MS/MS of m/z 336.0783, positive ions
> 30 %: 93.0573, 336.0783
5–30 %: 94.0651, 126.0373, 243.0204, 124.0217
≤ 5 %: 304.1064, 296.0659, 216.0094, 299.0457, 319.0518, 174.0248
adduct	[M+H]+
formula	C16H12F3N3S
fragments	126.0373 C6H8NS+, 94.0651 C6H8N+, 93.0573 C6H7N+
groups	aniline nitrogen; nitrile; thioether; benzene ring; trifluoromethyl
smiles	N#CC(=C(N)Sc1ccc(N)cc1)c1ccccc1C(F)(F)F
instrument	Orbitrap ID-X
collision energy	NCE 20%
